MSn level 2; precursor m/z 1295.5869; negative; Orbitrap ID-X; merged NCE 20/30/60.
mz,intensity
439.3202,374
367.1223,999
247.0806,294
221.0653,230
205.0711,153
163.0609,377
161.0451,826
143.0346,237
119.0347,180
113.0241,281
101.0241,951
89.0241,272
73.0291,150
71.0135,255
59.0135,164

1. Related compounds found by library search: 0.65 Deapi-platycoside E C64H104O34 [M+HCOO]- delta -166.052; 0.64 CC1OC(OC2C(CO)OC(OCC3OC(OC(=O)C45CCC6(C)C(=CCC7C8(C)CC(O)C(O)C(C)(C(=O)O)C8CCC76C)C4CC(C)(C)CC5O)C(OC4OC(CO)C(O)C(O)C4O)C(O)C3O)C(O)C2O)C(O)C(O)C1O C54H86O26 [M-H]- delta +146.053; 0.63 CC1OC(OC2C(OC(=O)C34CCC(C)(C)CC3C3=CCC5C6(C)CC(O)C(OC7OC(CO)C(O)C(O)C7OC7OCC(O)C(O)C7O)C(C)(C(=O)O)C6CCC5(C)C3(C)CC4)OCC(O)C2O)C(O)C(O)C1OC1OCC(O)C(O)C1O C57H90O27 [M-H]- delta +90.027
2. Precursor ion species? [M-H]-
3. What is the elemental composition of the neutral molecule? C60H96O30
4. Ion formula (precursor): C60H95O30-
5. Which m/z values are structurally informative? 113.0241 = hexuronic-acid or hexose ring fragment; 59.0135 = acetate or sugar cross-ring ion
6. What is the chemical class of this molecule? Prenol lipids / Terpene glycosides
7. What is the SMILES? C1(O)C(OC2C(OC(=O)C34CCC(C)(C)CC3C3=CCC5C6(C)CC(O)C(OC7OC(CO)C(O)C(O)C7O)C(C)(C(=O)O)C6CCC5(C)C3(C)CC4)OC(COC3OC(CO)C(OC4OC(C)C(O)C(O)C4O)C(O)C3O)C(O)C2O)OC(CO)C(O)C1O
